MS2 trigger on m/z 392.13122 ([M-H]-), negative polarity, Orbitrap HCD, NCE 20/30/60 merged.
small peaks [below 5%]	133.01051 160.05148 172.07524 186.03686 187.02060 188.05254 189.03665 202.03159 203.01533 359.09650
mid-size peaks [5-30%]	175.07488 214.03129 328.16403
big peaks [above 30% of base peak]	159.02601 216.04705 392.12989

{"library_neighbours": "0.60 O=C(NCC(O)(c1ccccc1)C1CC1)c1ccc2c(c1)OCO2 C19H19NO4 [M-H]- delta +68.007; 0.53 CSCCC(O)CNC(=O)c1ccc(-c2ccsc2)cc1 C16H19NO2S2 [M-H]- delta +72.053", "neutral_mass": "393.1399", "candidate_formulas": "C24H16FN5 (-1.2 ppm), C23H23NO3S (-3.5 ppm), C15H25ClFN5O2S (-4.2 ppm); 62 CHNOPSFCl formulas within 5 ppm", "formula": "C23H23NO3S", "precursor_ion": "C23H22NO3S-", "fragments": "189.03665 C11H9OS-; 186.03686 C11H8NS-; 175.07488 C11H11O2-; 172.07524 C11H10NO-; 159.02601 C10H7S-", "smiles": "COc1ccc2c(c1)CCCC2(O)CNC(=O)c1ccc(-c2ccsc2)cc1"}
